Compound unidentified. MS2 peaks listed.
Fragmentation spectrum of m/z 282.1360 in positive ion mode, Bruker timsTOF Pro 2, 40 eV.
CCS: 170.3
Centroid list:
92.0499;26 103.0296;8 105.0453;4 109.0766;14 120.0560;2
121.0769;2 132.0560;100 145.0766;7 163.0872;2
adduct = [M+H]+
formula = C15H15N5O
smiles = N#Cc1ccc(NCCC(=O)NCc2ccccn2)nc1
name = 3-[(5-cyanopyridin-2-yl)amino]-N-[(pyridin-2-yl)methyl]propanamide
